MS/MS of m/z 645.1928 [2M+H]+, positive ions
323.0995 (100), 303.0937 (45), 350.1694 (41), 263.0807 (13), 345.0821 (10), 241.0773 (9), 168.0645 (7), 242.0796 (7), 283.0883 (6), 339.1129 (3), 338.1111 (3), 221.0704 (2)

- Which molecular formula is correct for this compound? C16H13F3N2O2
- Can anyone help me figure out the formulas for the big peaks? 303.0937 C16H13F2N2O2+, 241.0773 C14H10FN2O+
- how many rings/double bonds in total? 10
- Proposed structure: CC(=O)Nc1cccc(NC(=O)c2ccccc2C(F)(F)F)c1
- Instrument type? Bruker timsTOF Pro 2
- Collision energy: stepped 20/40/60 eV
- CCS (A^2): 229.4
